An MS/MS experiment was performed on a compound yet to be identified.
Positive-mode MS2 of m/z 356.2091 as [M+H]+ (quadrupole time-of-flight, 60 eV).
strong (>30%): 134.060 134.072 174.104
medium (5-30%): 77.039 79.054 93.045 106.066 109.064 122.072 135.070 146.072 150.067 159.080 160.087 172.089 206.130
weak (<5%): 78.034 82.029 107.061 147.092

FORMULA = C19H25N5O2
SMILES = COC1CC(CNC(=O)Cc2ccncc2C)N(c2cc(C)ncn2)C1
